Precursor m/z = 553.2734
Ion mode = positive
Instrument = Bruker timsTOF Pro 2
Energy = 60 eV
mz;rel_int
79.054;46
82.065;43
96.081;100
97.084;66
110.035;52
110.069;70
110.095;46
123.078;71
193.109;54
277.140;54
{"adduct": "[2M+H]+", "formula": "C12H16N6O2", "fragments": "277.140 C12H17N6O2+, 193.109 C9H13N4O+, 110.035 C4H4N3O+, 96.081 C6H10N+, 82.065 C5H8N+", "rdbe": "8", "smiles": "Cn1nncc1C(=O)NC1CCCC1Oc1cn[nH]c1"}
